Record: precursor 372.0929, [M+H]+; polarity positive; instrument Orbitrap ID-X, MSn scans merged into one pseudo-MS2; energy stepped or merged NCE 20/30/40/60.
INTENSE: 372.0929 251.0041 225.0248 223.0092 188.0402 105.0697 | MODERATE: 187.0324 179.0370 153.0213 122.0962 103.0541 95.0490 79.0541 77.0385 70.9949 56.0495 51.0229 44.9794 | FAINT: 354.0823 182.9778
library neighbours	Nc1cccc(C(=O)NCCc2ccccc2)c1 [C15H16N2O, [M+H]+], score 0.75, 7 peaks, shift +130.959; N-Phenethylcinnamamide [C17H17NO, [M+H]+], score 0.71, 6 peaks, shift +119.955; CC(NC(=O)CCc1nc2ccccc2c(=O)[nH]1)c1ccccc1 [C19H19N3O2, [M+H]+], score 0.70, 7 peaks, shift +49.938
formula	C19H18ClN3OS
diagnostic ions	77.0385 = phenyl
smiles	O=C(Cc1csc(Nc2cccc(Cl)c2)n1)NCCc1ccccc1
